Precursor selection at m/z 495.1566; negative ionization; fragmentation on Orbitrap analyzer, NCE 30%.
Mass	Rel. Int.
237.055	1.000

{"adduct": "[M-H]-", "candidate_formulas": "C29H24N2O6 (+0.9 ppm), C32H29ClOS (+2.2 ppm), C16H34FN2O10PS (-3.4 ppm); 203 CHNOPSFCl formulas within 5 ppm", "formula": "C29H24N2O6", "fragments": "237.055 C15H9O3-", "class": "Neoflavonoids", "groups": "carboxylic acid, amide, benzene ring, indole", "name": "EiM07-19711", "smiles": "C(c1c[nH]c2ccccc12)C(NC(=O)C(C)Oc1ccc2c(-c3ccccc3)cc(=O)oc2c1)C(=O)O"}
